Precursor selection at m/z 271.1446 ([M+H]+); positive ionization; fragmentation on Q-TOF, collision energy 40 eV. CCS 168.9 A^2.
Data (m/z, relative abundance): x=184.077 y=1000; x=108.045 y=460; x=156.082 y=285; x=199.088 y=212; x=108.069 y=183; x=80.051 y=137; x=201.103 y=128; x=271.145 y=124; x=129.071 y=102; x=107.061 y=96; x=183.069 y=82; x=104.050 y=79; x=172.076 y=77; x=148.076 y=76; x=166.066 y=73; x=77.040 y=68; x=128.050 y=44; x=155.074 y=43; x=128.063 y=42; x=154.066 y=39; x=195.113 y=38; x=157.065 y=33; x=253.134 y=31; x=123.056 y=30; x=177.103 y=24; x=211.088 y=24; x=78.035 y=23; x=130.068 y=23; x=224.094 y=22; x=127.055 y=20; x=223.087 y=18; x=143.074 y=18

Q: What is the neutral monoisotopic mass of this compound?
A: 270.1368
Q: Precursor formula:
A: C16H19N2O2+
Q: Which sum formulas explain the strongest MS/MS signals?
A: 184.077 C12H10NO+, 156.082 C11H10N+, 108.045 C6H6NO+
Q: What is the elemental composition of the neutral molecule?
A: C16H18N2O2
Q: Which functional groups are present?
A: amide; benzene ring; pyridine
Q: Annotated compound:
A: N-[(6-phenoxypyridin-3-yl)methyl]butanamide
Q: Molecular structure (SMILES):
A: CCCC(=O)NCc1ccc(Oc2ccccc2)nc1
